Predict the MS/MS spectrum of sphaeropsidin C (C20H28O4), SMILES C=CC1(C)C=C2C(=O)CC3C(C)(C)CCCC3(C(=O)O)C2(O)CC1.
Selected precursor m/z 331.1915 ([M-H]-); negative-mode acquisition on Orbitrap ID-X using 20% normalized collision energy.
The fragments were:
mz: 331.190, 283.169, 269.190, 60.993
Height: 1000, 20, 568, 33
ann: C20H27O4-, C19H23O2-, C19H25O-, -
